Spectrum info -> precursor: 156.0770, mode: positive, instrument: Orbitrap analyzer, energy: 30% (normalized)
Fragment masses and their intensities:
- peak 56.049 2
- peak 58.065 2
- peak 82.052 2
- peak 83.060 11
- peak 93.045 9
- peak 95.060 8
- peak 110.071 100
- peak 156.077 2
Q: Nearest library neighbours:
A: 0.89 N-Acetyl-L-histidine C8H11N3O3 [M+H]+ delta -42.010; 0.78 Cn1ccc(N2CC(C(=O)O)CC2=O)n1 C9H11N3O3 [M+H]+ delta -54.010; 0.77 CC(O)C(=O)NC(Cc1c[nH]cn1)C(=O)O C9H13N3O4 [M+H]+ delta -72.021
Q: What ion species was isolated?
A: [M+H]+
Q: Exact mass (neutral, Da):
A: 155.0695
Q: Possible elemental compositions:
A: C6H9N3O2 (+1.6 ppm)
Q: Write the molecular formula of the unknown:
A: C6H9N3O2
Q: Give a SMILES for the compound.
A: NC(Cc1cnc[nH]1)C(=O)O
Q: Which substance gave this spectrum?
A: L-histidine
